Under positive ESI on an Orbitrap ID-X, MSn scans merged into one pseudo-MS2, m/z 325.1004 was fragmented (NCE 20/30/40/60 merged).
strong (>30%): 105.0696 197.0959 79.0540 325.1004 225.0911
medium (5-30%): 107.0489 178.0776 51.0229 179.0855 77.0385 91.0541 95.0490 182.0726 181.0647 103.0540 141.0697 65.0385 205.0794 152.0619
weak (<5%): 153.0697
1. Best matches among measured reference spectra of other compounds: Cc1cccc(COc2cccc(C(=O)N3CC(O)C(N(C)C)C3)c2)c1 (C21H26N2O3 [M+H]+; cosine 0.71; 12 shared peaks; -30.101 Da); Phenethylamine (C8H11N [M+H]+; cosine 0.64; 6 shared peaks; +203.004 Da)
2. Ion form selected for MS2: [M+H]+
3. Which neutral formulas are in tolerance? C18H16N2O2S (-0.4 ppm), C12H21ClF4OS (-2.0 ppm), C13H16F4N2OS (+3.6 ppm); 37 CHNOPSFCl formulas within 5 ppm
4. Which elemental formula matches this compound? C18H16N2O2S
5. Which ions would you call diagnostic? 91.0541 = benzyl/tropylium, 77.0385 = phenyl
6. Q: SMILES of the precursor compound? O=C(Nc1nccs1)c1ccccc1OCCc1ccccc1
